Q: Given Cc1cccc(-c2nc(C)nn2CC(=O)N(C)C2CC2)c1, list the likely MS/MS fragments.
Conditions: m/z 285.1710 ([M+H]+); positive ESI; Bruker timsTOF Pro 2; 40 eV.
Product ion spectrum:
strong (>30%): 84.0810 [C5H10N+] 118.0658 214.0978 [C12H12N3O+] 285.1717 [C16H21N4O+]
medium (5-30%): 70.0652 [C4H8N+] 82.0656 [C5H8N+] 112.0769 [C6H10NO+] 117.0578 145.0769 174.1034 [C10H12N3+] 186.1030 [C11H12N3+]
Collision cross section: 172.1
